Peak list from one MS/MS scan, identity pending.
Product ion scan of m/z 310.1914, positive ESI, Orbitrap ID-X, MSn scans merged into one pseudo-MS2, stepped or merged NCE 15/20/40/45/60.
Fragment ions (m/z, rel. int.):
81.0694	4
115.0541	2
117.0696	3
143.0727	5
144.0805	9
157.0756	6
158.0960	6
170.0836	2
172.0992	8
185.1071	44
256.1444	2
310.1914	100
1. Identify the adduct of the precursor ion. [M+H]+
2. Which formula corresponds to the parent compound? C19H23N3O
3. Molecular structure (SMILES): Cn1nccc1-c1ccc(CCNC(=O)C2CC=CCC2)cc1
